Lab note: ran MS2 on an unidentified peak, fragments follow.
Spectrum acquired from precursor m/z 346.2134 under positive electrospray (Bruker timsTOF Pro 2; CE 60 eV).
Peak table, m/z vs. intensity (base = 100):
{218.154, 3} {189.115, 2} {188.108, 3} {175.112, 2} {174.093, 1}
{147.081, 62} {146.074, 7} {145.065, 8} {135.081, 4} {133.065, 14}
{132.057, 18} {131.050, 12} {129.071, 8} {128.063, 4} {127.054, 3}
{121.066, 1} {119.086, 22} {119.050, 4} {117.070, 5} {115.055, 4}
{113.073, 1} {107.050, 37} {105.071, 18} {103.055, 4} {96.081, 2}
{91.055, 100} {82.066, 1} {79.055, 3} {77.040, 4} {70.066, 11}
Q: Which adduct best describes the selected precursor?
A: [M+H]+
Q: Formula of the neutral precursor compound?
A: C19H27N3O3
Q: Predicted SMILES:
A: CCOc1ccccc1C1CCN(CC(=O)N2CCNC(=O)C2)CC1
